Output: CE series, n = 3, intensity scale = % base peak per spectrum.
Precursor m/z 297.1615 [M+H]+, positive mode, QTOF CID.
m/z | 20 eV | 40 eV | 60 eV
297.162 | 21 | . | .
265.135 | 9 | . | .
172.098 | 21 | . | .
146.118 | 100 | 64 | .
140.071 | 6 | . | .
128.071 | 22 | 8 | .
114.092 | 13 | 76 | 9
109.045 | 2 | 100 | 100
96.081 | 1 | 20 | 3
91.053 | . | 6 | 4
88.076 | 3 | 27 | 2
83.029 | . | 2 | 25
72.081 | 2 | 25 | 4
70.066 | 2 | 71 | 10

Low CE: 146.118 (C7H16NO2+) most intense. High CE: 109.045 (C7H6F+) most intense.
Q: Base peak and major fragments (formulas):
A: 172.098 C8H14NO3+; 146.118 C7H16NO2+; 128.071 C6H10NO2+; 114.092 C6H12NO+; 109.045 C7H6F+; 96.081 C6H10N+; 88.076 C4H10NO+; 72.081 C4H10N+
Q: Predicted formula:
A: C15H21FN2O3
Q: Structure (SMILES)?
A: COCC1CN(C(=O)NCc2cccc(F)c2)CC(C)O1
Q: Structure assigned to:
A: N-[(3-fluorophenyl)methyl]-2-(methoxymethyl)-6-methylmorpholine-4-carboxamide
